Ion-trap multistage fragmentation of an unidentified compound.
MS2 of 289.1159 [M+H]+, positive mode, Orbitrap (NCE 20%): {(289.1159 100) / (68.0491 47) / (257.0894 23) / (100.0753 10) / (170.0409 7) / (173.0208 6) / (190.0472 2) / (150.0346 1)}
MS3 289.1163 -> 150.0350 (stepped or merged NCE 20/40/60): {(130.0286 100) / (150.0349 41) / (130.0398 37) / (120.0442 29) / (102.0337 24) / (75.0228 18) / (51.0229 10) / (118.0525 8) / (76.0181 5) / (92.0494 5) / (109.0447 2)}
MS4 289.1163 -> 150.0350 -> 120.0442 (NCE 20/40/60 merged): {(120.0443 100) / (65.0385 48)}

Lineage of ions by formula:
C13H16F3N2O2+ -(C5H11F2NO)-> C8H5FNO+
Q: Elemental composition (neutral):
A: C13H15F3N2O2
Q: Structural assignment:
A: COC1CNCC1NC(=O)c1ccccc1C(F)(F)F
